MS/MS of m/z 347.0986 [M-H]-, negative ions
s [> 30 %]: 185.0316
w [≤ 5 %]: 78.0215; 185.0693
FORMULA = C14H11F3N8
SMILES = FC(F)(F)c1nc2ccccc2n1CCNc1ccc2nnnn2n1
INSTRUMENT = Orbitrap ID-X
COLLISION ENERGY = 30% (normalized)
